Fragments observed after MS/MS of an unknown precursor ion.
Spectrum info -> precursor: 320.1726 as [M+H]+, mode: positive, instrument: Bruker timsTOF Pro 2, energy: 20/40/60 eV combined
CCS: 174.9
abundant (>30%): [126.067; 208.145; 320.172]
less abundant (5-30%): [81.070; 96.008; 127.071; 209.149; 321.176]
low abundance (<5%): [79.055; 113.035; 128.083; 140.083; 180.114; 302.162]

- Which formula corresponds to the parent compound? C15H21N5O3
- SMILES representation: c1(=O)n(C)nc(CC2CCCCC2NC(=O)c2cocn2)n1C
